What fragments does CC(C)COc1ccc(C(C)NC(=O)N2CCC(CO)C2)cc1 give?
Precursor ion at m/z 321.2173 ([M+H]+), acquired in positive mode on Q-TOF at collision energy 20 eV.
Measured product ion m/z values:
big peaks, > 30 %: 121.065, 177.128 | mid-size peaks, 5–30 %: 128.071, 145.098, 171.113 | small peaks, ≤ 5 %: 321.218
Collision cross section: 188.6
